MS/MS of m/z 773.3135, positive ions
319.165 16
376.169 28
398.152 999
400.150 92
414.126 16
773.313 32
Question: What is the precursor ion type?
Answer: [2M+Na]+
Question: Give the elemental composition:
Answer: C19H25N3O3S
Question: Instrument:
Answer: Bruker timsTOF Pro 2
Question: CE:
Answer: stepped 20/40/60 eV
Question: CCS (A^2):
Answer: 265.0
